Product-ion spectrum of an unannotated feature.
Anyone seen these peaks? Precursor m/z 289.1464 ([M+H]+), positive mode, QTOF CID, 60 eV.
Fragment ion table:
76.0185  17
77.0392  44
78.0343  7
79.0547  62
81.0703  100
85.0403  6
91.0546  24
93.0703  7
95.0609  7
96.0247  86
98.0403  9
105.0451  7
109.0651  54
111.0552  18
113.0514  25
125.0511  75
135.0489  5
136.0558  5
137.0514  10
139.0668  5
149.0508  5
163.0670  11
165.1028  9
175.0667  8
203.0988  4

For [M+H]+ the neutral molecule weighs 289.1464 - 1.0073 = 288.1391.
Only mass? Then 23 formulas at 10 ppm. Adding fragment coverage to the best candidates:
C15H17FN4O +1.7 ppm, 100%
C12H18F2N4O2 -2.3 ppm, 96%
C13H22FN2O2P -4.1 ppm, 95%
C8H14F2N10 +7.0 ppm, 90%
C10H20N6O2S +7.9 ppm, 94%
Consensus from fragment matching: C15H17FN4O (+1.7 ppm error, RDBE 9).
Consistent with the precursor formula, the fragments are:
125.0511 C6H6FN2+, loss of C9H12N2O
113.0514 C5H6FN2+, loss of C10H12N2O
111.0552 C5H7N2O+, loss of C10H11FN2
96.0247 C5H3FN+, loss of C10H15N3O
91.0546 C7H7+, loss of C8H11FN4O
81.0703 C6H9+, loss of C9H9FN4O
79.0547 C6H7+, loss of C9H11FN4O
Matched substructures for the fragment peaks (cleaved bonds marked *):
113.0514 *N(*)c1ncccc1F
96.0247 *c1ncccc1F
Record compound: 2-[(3aR,6aR)-3a-(5-methyl-1,3,4-oxadiazol-2-yl)-octahydrocyclopenta[c]pyrrol-2-yl]-3-fluoropyridine [C15H17FN4O] Cc1nnc(C23CCCC2CN(c2ncccc2F)C3)o1
